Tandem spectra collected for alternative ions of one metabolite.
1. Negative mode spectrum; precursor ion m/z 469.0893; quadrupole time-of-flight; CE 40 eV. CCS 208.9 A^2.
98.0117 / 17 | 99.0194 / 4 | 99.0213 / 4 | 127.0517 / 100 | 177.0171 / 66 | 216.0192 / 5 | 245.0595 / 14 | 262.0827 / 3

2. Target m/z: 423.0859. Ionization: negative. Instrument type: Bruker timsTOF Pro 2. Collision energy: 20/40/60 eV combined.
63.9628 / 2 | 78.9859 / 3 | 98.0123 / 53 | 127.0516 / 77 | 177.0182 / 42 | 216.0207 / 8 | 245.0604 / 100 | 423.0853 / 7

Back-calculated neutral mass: 424.0911 from 469.0893 as [M+HCOO]-, 424.0932 from 423.0859 as [M-H]-.
1. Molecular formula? C19H21FN2O4S2
2. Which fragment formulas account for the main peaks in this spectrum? from the [M-H]- precursor, 245.0604 C9H13N2O4S-; 216.0207 C7H8N2O4S-; 177.0182 C10H6FS-; 127.0516 C5H7N2O2-; 78.9859 CH3O2S-
3. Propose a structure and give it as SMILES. CCN(CC(=O)NC1CCS(=O)(=O)C1)C(=O)c1ccc(-c2ccc(F)cc2)s1
